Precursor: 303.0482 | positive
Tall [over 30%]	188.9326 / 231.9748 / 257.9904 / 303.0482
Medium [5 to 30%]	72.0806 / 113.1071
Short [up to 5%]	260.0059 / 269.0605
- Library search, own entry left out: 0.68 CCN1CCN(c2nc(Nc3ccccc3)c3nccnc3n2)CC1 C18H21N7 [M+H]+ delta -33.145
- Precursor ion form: [M+H]+
- Monoisotopic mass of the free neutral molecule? 302.0411
- Formula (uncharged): C13H16Cl2N2S
- Formula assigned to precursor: C13H17Cl2N2S+
- What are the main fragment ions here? 260.0059 C11H12Cl2NS+, 257.9904 C11H10Cl2NS+, 231.9748 C9H8Cl2NS+, 188.9326 C7H3Cl2S+, 113.1071 C6H13N2+, 72.0806 C4H10N+
- Rings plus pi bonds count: 6
- 2D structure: C1CN(C(=S)c2ccc(Cl)c(Cl)c2)CCN1CC
- Instrument: Orbitrap ID-X
- Which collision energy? 20% (normalized)
